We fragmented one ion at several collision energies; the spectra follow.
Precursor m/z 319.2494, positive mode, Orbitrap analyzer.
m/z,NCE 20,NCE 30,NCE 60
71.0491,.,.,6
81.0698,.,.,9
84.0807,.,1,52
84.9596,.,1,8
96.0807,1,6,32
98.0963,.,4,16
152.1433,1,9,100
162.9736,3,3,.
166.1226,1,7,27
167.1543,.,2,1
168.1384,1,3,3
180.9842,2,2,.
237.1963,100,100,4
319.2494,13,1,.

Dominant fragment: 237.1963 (C14H25N2O+) at low energy, 152.1433 (C10H18N+) at high energy.
Question: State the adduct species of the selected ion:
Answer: [M+H]+
Question: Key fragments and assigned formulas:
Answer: 237.1963 C14H25N2O+; 166.1226 C10H16NO+; 152.1433 C10H18N+; 98.0963 C6H12N+; 96.0807 C6H10N+; 84.0807 C5H10N+
Question: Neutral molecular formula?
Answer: C18H30N4O
Question: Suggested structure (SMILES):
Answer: Cc1nccn1CCCC(=O)N1CCC(CN2CCCC2)CC1
